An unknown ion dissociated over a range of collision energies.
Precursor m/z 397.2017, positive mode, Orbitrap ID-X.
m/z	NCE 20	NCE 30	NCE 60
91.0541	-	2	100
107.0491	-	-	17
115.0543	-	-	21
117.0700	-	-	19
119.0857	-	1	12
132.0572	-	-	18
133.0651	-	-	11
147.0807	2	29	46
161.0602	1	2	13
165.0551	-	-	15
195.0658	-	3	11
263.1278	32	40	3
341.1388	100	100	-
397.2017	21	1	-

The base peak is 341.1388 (C20H21O5+) when the collision energy is low and 91.0541 (C7H7+) when it is high.
{"adduct": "[M+H]+", "fragments": "341.1388 C20H21O5+, 263.1278 C15H19O4+, 195.0658 C10H11O4+, 165.0551 C9H9O3+, 161.0602 C10H9O2+, 133.0651 C9H9O+, 132.0572 C9H8O+, 119.0857 C9H11+", "formula": "C24H28O5", "class": "Linear 1,3-diarylpropanoids / Chalcones and dihydrochalcones", "smiles": "COc1ccc(C=CC(=O)c2c(OC)cc(OC)c(CC=C(C)C)c2OC)cc1"}
